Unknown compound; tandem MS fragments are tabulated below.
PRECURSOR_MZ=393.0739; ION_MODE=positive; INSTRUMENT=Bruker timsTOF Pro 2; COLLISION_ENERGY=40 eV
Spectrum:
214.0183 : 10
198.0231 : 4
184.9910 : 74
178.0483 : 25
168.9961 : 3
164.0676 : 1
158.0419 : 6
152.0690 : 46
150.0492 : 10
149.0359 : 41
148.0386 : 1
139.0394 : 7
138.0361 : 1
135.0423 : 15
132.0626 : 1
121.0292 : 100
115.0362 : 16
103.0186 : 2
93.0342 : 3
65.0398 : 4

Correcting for [M+H]+, the parent compound comes out at 393.0739 - 1.0073 = 392.0666 Da.
214 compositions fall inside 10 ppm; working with C15H15F3N2O5S (+3.2 ppm; RDBE 8).
The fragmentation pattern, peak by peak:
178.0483 C7H7F3NO+, loss of C8H9NO4S
152.0690 C6H9F3N+, loss of C9H7NO5S
135.0423 C6H6F3+, loss of C9H10N2O5S
We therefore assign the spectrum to O=C(O)c1ccc(S(=O)(=O)NCC(=O)N2CC=C(C(F)(F)F)CC2)cc1, a compound of formula C15H15F3N2O5S.
